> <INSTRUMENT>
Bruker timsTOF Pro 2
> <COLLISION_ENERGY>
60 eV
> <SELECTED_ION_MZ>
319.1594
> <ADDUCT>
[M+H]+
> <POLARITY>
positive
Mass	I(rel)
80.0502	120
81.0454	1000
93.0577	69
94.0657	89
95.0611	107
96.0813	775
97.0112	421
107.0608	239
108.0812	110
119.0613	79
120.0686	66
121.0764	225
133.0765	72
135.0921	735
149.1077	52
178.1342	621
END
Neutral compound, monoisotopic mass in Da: 318.1514. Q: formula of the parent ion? C16H23N4OS+. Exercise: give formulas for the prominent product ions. 178.1342 C10H16N3+; 135.0921 C8H11N2+; 97.0112 C5H5S+; 96.0813 C6H10N+; 81.0454 C4H5N2+. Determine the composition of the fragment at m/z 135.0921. C8H11N2+. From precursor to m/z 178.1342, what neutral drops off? C6H7NOS. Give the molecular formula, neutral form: C16H22N4OS. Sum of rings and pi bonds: 8. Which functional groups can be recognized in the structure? amide; tertiary amine; piperidine; thiophene; pyrazole. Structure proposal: CC(C(=O)NCc1cccs1)N1CCCC(c2ccn[nH]2)C1.
